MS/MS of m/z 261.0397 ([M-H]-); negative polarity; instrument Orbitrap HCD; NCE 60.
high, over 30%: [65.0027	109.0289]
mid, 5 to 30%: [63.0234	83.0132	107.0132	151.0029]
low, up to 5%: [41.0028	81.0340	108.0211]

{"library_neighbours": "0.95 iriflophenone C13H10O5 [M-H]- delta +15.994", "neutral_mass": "262.0477", "formula": "C13H10O6", "fragments": "151.0029 C7H3O4-; 109.0289 C6H5O2-; 107.0132 C6H3O2-; 63.0234 C5H3-", "np_class": "Polyketides / Phloroglucinols / Acyl phloroglucinols", "name": "Maclurin", "smiles": "O=C(c1ccc(O)c(O)c1)c1c(O)cc(O)cc1O", "main_genus": "Garcinia"}
